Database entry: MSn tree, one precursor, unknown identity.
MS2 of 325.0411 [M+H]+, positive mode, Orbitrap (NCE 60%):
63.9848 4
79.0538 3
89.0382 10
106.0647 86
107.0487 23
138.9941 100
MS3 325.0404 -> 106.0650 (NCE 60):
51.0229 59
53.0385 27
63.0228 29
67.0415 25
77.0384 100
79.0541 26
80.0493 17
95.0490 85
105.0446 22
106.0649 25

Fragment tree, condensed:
C14H14ClN2O3S+ -(C7H6ClNO3S)-> C7H8N+
Q: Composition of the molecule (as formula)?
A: C14H13ClN2O3S
Q: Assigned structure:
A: NS(=O)(=O)c1ccc(CNC(=O)c2ccccc2Cl)cc1
